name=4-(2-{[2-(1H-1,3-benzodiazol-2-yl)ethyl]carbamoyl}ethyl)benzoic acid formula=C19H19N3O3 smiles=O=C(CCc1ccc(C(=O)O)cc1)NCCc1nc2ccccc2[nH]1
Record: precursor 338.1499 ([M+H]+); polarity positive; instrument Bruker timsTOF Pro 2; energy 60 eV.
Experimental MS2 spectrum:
faint, <5% | 77.0387,103.0544,105.0704,107.0494,119.0608
moderate, 5-30% | 92.0497,133.0766
intense, >30% | 145.0768
CCS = 168.2
